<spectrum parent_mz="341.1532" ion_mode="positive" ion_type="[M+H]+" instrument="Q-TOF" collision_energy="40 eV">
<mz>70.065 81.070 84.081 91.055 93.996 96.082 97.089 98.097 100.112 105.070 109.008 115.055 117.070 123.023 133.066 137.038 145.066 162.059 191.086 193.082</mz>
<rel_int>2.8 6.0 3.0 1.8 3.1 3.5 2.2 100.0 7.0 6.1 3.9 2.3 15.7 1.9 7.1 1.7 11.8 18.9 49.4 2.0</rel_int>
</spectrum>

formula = C16H24N2O4S
smiles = OC(=O)C(CNS(=O)(=O)N1CCCCC1C)Cc1ccccc1
